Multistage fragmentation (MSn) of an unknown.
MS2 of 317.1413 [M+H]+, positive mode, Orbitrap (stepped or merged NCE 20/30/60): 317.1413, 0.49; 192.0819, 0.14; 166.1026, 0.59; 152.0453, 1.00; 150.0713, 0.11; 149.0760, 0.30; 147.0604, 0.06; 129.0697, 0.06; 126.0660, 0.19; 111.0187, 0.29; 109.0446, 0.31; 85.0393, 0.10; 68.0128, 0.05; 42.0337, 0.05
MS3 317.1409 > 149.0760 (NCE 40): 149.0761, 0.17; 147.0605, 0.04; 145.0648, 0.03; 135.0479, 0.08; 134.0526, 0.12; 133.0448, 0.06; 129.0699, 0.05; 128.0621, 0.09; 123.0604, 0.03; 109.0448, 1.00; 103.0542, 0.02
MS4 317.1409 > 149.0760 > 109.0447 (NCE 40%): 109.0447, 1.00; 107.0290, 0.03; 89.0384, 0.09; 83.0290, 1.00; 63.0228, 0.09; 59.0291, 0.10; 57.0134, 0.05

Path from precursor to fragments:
C16H18FN4O2+ -(C6H8N4O2)-> C10H10F+ -(C3H4)-> C7H6F+
Chemical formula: C16H17FN4O2. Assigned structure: COc1cc(NC(=O)N2CCc3cccc(F)c3C2C)ncn1.
